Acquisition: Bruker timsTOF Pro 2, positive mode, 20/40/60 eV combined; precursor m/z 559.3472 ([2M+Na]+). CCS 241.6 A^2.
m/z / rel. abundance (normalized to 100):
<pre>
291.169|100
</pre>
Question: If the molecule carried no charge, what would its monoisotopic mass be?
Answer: 268.1787
Question: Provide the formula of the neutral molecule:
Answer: C14H24N2O3
